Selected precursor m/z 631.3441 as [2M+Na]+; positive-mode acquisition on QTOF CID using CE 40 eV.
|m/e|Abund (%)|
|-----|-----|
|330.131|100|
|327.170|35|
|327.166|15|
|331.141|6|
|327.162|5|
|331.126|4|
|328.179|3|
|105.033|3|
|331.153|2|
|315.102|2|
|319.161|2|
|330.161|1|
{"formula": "C17H24N2O3", "rdbe": "7", "smiles": "COc1cc(NCCNC(=O)C2CC=CCC2)cc(OC)c1"}
